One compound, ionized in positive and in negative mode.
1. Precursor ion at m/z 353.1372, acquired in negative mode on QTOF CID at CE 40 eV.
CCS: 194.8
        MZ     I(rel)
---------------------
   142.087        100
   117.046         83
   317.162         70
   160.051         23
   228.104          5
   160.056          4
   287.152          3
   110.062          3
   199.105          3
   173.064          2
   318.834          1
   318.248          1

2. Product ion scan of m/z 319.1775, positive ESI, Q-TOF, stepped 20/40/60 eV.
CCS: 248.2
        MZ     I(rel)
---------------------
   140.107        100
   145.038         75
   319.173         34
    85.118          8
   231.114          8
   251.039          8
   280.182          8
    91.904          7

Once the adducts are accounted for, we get 318.1678 from 353.1372 as [M+Cl]-, 318.1702 from 319.1775 as [M+H]+.
Formula	C16H22N4O3
Fragments	from the [M+H]+ precursor, 231.114 C13H15N2O2+; 145.038 C8H5N2O+; 140.107 C8H14NO+
Smiles	Cc1ncc(C(=O)NCC2(CO)COCC(C)N2C)cc1C#N
